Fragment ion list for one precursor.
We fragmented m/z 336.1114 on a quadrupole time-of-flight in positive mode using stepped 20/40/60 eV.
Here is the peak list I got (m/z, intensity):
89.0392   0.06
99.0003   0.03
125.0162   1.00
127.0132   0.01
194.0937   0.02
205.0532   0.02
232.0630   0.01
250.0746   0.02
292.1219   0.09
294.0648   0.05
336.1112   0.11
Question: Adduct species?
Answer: [M+H]+
Question: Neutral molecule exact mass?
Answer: 335.1037
Question: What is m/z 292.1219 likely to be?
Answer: C15H19ClN3O+
Question: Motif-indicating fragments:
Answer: 125.0162 = chlorobenzyl
Question: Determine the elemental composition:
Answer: C16H18ClN3O3
Question: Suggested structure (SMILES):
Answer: OC(=O)c1cnn(CC(=O)N(Cc2cccc(Cl)c2)C(C)C)c1
Question: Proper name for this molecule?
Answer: 1-({[(3-chlorophenyl)methyl](propan-2-yl)carbamoyl}methyl)-1H-pyrazole-4-carboxylic acid
